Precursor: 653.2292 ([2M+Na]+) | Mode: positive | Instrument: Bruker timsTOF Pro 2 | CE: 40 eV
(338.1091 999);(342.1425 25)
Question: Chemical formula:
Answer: C14H16F3N3O2
